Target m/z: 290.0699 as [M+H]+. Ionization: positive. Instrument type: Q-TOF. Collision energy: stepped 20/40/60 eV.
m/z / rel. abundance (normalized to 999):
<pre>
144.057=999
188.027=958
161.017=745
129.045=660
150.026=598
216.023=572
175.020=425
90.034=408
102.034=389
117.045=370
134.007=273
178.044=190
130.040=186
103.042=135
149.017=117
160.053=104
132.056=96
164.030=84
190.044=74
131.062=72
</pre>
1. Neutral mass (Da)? 289.0633
2. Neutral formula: C12H11N5O2S
3. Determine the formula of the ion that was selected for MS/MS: C12H12N5O2S+
4. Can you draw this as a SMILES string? CCOC(=O)CSc1nc2ccccc2c2nnnn12
